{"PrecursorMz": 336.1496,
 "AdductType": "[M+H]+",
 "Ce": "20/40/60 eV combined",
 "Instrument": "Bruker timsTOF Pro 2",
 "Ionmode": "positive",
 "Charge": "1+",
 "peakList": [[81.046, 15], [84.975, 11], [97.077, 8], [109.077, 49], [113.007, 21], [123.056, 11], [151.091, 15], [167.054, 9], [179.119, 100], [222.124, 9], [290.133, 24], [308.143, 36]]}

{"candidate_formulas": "C15H21N5O2S (+2.2 ppm), C20H18FN3O (-3.2 ppm), C13H23FN3O4P (+3.9 ppm), C8H21F3N7O2P (-6.9 ppm); 48 CHNOPSFCl formulas within 10 ppm", "formula": "C15H21N5O2S", "groups": "amide, pyrazole", "smiles": "CCc1nnsc1C(=O)NC1CCCOC1c1cnn(CC)c1"}
